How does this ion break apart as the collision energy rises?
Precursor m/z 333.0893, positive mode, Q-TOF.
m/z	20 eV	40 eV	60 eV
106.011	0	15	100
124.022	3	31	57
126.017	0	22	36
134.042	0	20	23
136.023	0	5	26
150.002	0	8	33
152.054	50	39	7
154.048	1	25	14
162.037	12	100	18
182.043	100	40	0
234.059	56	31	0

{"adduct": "[M+H]+", "fragments": "234.059 C12H12NO2S+; 162.037 C9H8NS+; 154.048 C5H7F3NO+; 134.042 C5H6F2NO+; 126.017 C3H3F3NO+; 106.011 C3H2F2NO+", "formula": "C14H15F3N2O2S", "smiles": "O=C(CCC(=O)N1CCSc2ccccc21)NCC(F)(F)F"}
